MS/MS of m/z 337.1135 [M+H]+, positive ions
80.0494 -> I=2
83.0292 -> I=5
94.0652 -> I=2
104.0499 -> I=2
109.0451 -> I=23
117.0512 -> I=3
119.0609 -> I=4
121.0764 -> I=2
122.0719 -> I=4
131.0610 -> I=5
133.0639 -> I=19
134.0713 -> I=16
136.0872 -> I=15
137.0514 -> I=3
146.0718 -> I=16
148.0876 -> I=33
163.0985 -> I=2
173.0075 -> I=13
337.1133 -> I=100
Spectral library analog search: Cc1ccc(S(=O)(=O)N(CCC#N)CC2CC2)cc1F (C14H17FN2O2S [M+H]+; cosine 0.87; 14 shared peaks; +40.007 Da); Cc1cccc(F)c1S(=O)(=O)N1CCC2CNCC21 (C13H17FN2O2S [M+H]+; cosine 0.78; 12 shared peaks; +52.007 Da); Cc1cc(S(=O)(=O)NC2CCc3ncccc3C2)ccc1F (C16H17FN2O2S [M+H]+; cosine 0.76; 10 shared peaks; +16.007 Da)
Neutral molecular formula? C15H17FN4O2S
Which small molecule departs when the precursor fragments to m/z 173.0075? C8H12N4
Chemical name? 6-[1-(2-fluoro-6-methylbenzenesulfonyl)pyrrolidin-2-yl]pyridazin-3-amine
Can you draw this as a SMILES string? Cc1cccc(F)c1S(=O)(=O)N1CCCC1c1ccc(N)nn1
Which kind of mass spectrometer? Bruker timsTOF Pro 2
CE: stepped 20/40/60 eV
Collision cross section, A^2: 172.6
